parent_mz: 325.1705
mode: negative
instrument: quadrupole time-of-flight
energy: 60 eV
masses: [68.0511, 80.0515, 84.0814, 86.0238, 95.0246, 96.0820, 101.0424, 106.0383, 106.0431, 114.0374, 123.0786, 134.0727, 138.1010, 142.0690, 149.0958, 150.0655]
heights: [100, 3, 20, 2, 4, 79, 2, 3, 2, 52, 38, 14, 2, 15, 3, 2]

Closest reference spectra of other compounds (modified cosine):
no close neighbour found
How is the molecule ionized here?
[M-H]-
exact_mass_neutral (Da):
326.1776
Which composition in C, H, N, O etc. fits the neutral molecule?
C15H26N4O2S
Which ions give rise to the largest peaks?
142.0690 C7H12NS-, 114.0374 C5H8NS-, 96.0820 C6H10N-, 84.0814 C5H10N-, 68.0511 C4H6N-
Putative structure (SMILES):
C(C)(C)c1nn(C)cc1NC(=O)N(CCO)C1CCSCC1
